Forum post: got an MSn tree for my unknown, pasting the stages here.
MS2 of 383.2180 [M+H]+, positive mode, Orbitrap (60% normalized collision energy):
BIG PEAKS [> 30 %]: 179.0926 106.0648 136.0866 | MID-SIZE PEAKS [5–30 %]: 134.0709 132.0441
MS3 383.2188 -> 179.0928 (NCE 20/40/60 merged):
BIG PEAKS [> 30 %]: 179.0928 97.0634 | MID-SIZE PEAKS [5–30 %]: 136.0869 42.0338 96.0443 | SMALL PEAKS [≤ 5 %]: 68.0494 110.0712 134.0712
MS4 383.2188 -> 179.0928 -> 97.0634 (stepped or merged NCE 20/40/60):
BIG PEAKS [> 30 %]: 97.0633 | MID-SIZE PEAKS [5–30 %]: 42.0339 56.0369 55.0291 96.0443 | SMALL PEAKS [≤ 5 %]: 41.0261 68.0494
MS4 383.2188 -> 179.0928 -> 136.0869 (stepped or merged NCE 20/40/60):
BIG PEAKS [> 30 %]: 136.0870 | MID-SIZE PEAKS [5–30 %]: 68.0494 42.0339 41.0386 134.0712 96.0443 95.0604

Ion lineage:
C20H27N6O2+ -(C12H16N2O)-> C8H11N4O+ -(C4H4NO)-> C4H7N3+
C20H27N6O2+ -(C12H16N2O)-> C8H11N4O+ -(CHNO)-> C7H10N3+
1. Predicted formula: C20H26N6O2
2. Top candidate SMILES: Cc1nnc2n1CC(NC(=O)Nc1cccc(CN3CCCCC3=O)c1)CC2
